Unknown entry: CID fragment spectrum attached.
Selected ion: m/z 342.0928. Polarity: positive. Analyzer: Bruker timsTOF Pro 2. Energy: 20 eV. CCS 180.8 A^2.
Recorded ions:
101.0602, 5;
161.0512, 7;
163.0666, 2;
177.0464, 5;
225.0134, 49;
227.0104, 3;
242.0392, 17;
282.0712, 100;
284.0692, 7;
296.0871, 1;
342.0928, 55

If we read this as [M+H]+, the neutral should be 342.0928 - 1.0073 = 341.0855 Da.
Mass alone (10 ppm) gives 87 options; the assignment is C14H16FN3O4S, error +2.8 ppm, RDBE 8.
Fragment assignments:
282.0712 C12H13FN3O2S+, loss of C2H4O2
242.0392 C9H9FN3O2S+, loss of C5H8O2
225.0134 C9H6FN2O2S+, loss of C5H11NO2
161.0512 C9H6FN2+, loss of C5H11NO4S
101.0602 C5H9O2+, loss of C9H8FN3O2S
Assign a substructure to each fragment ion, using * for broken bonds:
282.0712 *C(C)(C)NS(=O)(=O)c1ccc(-n2cccn2)c(F)c1
242.0392 *NS(=O)(=O)c1ccc(-n2cccn2)c(F)c1
225.0134 *S(=O)(=O)c1ccc(-n2cccn2)c(F)c1
161.0512 *c1ccc(-n2cccn2)c(F)c1
Correct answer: COC(=O)C(C)(C)NS(=O)(=O)c1ccc(-n2cccn2)c(F)c1 with formula C14H16FN3O4S
